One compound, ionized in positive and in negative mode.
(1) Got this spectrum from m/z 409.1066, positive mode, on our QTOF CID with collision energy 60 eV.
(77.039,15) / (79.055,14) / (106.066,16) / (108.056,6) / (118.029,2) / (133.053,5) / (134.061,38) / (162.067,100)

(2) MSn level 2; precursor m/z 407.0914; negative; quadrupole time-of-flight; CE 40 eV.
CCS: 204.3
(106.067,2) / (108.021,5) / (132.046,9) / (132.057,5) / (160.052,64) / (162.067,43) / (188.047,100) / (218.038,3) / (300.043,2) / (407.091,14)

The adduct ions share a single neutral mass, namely 408.0993 from 409.1066 as [M+H]+; 408.0987 from 407.0914 as [M-H]-.
Candidate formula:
C21H17ClN4O3
Peak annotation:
from the [M-H]- precursor, 188.047 C9H6N3O2-; 162.067 C8H8N3O-; 160.052 C8H6N3O-; 132.057 C7H6N3-; 132.046 C8H6NO-
Name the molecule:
N-[4-(2-chlorophenoxy)phenyl]-2-{5-methyl-7-oxo-4H,7H-pyrazolo[1,5-a]pyrimidin-6-yl}acetamide
SMILES:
C(C(=O)Nc1ccc(Oc2ccccc2Cl)cc1)c1c(C)[nH]c2ccnn2c1=O
